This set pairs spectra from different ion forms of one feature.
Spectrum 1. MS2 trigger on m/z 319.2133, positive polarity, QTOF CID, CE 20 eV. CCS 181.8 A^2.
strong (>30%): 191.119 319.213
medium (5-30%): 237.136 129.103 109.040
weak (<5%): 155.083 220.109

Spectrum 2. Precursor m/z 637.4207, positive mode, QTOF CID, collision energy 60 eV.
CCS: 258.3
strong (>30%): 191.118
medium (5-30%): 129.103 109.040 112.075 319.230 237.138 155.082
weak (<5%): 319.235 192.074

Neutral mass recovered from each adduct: 318.2060 from 319.2133 as [M+H]+; 318.2067 from 637.4207 as [2M+H]+.
Question: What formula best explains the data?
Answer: C17H26N4O2
Question: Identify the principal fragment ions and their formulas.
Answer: from the [M+H]+ precursor, 237.136 C11H17N4O2+; 191.119 C11H15N2O+; 129.103 C6H13N2O+; 109.040 C5H5N2O+
Question: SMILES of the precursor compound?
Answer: Cc1c(C(=O)N2CC(C)C(C(N)=O)C2)cnn1C1CCCCC1
